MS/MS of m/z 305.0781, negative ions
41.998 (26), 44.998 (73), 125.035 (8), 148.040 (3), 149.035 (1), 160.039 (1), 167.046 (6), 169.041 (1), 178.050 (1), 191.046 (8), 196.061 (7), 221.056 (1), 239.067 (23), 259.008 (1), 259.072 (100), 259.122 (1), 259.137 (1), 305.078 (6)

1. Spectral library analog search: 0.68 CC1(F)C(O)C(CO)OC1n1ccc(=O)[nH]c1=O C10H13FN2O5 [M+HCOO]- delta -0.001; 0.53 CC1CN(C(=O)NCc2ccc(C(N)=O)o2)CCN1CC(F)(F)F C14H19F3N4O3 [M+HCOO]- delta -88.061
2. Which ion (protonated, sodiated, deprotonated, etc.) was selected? [M+HCOO]-
3. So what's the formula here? C10H13FN2O5
4. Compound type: Nucleosides, nucleotides, and analogues > Pyrimidine nucleosides > Pyrimidine 2-deoxyribonucleosides
5. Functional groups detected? alcohol; pyrimidine
6. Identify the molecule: Clevudine
7. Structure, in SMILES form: n1(C2OC(CO)C(O)C2F)cc(C)c(=O)[nH]c1=O
8. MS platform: Orbitrap ID-X
9. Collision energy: merged NCE 15/20/60
